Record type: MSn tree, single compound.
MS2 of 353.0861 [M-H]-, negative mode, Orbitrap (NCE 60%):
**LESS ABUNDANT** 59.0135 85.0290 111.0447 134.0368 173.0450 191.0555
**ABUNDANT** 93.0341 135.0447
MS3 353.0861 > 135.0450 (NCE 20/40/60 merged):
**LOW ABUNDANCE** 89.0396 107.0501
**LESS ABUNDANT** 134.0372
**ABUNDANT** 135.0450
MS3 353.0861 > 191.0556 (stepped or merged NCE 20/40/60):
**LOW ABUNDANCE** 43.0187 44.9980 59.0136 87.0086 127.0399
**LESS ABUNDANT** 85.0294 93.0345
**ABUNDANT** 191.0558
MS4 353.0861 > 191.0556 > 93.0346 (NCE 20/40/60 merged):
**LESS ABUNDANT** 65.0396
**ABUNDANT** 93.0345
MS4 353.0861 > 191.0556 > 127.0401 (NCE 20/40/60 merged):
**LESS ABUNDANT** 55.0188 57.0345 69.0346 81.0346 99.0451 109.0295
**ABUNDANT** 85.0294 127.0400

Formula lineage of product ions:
C16H17O9- -(C8H10O7)-> C8H7O2-
C16H17O9- -(C9H6O3)-> C7H11O6- -(CH6O5)-> C6H5O-
C16H17O9- -(C9H6O3)-> C7H11O6- -(CH4O3)-> C6H7O3-
Molecular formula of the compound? C16H18O9. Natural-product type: Shikimates and Phenylpropanoids; Phenylpropanoids (C6-C3). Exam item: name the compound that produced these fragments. Cryptochlorogenic acid. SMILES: O=C(C=Cc1ccc(O)c(O)c1)OC1C(O)CC(O)(C(=O)O)CC1O. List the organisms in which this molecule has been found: Prunus domestica, Morus alba, Cynara cardunculus, Coffea canephora, among others.
